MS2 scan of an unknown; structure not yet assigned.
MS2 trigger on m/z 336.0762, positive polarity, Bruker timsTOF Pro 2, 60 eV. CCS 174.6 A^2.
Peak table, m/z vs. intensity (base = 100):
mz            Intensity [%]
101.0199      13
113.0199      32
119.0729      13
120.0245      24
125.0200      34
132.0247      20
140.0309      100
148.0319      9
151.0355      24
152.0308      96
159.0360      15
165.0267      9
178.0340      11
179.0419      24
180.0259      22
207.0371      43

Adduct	[M+H]+
Formula	C16H9F4N3O
Groups	amide; benzene ring; pyrazole; aryl fluoride
Smiles	O=C(Nc1cc(F)ccc1F)c1cnn(-c2ccc(F)cc2F)c1
